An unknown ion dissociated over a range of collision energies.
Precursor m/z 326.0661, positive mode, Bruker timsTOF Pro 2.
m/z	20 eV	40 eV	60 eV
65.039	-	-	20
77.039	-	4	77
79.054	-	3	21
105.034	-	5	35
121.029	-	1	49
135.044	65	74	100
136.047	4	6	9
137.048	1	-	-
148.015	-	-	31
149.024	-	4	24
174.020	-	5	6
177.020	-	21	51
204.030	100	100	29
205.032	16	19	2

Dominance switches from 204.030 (C10H6NO4+) to 135.044 (C8H7O2+) across the collision energy range.
Which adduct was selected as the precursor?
[M+H]+
Empirical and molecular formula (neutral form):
C17H11NO6
What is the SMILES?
O=C(O)c1ccc2c(c1)C(=O)N(Cc1ccc3c(c1)OCO3)C2=O
Which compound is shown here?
2-[(1,3-dioxaindan-5-yl)methyl]-1,3-dioxo-2,3-dihydro-1H-isoindole-5-carboxylic acid
